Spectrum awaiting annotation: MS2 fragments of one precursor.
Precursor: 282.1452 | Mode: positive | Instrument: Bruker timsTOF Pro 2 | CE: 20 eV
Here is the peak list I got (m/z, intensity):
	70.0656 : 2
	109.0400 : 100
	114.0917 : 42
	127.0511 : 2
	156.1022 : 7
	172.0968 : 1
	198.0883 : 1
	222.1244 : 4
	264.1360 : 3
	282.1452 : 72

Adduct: [M+H]+
Formula: C13H19N3O4
Smiles: C(=O)(c1cnn(C)c1)N(CCC(=O)O)CC1CCCO1
